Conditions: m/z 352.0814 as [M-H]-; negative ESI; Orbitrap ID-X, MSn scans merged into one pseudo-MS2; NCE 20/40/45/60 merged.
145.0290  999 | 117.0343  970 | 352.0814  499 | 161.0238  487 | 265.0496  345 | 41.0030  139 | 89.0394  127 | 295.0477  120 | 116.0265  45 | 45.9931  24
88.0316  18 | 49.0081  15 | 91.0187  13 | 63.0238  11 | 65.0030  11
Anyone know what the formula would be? C19H15NO6. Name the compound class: Hydroxycoumarins. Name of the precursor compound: Acenocoumarol. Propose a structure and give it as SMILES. C(CC(C)=O)(c1ccc([N+](=O)[O-])cc1)c1c(O)c2ccccc2oc1=O.
